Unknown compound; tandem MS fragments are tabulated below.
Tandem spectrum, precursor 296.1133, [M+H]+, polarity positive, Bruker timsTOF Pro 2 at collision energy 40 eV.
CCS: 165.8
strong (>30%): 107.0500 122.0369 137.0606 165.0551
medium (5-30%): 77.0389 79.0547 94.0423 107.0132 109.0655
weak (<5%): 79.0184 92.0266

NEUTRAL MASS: 295.1056
PRECURSOR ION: C14H18NO6+
DIAGNOSTIC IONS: 77.0389 = phenyl
FORMULA: C14H17NO6
GROUPS: carboxylic acid; amide; methoxy; benzene ring; morpholine
SMILES: COc1cc(OC)cc(C(=O)N2CCOC(C(=O)O)C2)c1
